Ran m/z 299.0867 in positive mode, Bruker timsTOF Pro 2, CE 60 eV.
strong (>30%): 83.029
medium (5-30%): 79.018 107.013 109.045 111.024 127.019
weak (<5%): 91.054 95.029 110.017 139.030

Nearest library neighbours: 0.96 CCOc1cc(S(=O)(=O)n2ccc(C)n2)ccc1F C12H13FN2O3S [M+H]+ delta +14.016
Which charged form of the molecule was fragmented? [M+H]+
State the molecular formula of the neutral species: C13H15FN2O3S
Annotate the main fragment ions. 111.024 C6H4FO+; 109.045 C7H6F+; 91.054 C7H7+; 83.029 C5H4F+
Is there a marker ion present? 109.045 = fluorobenzyl
Functional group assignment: benzene ring; pyrazole; aryl fluoride
Structure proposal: CCOc1cc(S(=O)(=O)n2nc(C)cc2C)ccc1F
